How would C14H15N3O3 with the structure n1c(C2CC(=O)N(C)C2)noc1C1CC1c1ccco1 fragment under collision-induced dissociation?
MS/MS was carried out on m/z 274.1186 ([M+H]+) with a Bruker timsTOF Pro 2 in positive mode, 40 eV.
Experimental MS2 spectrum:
77.040 <940>
79.055 <1000>
95.061 <154>
98.061 <626>
98.072 <443>
107.050 <946>
123.056 <85>
124.051 <126>
135.045 <371>
136.088 <125>
140.083 <615>
186.103 <123>
CCS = 171.6
